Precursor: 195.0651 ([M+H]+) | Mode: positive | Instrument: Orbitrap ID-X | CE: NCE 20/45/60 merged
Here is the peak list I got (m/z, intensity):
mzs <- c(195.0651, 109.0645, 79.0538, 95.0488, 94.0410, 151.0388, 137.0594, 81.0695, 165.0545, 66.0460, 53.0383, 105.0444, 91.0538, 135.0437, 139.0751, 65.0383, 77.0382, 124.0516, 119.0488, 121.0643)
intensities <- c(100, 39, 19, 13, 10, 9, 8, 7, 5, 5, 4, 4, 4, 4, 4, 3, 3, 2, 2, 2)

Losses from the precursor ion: CH2O (formaldehyde) to 165.0545
Proposed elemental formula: C10H10O4
2D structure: O=C1OCc2cc(OC)cc(OC)c21
Which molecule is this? 5,7-Dimethoxyphthalide
